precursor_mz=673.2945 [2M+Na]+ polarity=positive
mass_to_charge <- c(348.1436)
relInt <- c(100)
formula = C17H19N5O2
fragments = 348.1436 C17H19N5NaO2+
rdbe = 11
instrument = Bruker timsTOF Pro 2
collision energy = 20/40/60 eV combined
ccs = 245.9
